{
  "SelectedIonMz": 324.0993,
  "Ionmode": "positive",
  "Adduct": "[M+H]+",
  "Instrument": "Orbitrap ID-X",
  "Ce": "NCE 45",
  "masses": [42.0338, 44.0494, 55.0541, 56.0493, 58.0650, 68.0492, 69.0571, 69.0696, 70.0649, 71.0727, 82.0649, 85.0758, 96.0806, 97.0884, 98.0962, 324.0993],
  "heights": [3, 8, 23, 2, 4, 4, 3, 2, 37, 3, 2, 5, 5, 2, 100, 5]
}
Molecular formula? C12H16F3N3O2S. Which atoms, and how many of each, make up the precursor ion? C12H17F3N3O2S+. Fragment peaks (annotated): 98.0962 C6H12N+, 70.0649 C4H8N+, 55.0541 C4H7+. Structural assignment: CN1CCC(NS(=O)(=O)c2cccnc2C(F)(F)F)CC1.
